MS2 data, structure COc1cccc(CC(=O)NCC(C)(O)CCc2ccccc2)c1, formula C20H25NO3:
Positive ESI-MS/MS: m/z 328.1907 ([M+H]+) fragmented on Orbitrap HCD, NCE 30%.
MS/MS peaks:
strong (>30%): 145.101 162.128
medium (5-30%): 121.065 149.060 166.086 310.180
weak (<5%): 91.054
